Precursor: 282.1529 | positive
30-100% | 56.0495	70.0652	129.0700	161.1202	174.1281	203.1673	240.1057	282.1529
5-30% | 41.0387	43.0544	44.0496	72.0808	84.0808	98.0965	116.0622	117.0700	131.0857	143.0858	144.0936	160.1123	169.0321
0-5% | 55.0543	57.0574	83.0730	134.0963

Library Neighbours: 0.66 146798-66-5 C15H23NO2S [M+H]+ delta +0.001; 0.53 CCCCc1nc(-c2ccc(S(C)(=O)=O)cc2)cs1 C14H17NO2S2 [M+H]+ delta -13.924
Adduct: [M+H]+
Neutral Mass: 281.1449
Candidate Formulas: C8H23N7S2 (0.0 ppm), C13H17F2N5 (+1.5 ppm), C12H24FNO3S (-1.7 ppm), C15H23NO2S (+2.4 ppm); 5 CHNOPSFCl formulas within 5 ppm
Formula: C15H23NO2S
Class: Phenylpiperidines
Name: Pridopidine
Smiles: CCCN1CCC(c2cccc(S(C)(=O)=O)c2)CC1
Instrument: Orbitrap ID-X
Collision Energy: NCE 60%
